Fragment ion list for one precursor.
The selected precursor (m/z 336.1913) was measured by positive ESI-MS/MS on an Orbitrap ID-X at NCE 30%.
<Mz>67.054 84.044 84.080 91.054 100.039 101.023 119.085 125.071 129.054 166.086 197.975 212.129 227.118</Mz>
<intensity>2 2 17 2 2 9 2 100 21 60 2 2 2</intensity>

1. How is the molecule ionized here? [M+H]+
2. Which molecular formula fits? C17H25N3O4
3. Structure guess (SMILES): CCOC(=O)CCC(=O)N1CCC(Oc2cc(C)nc(C)n2)CC1
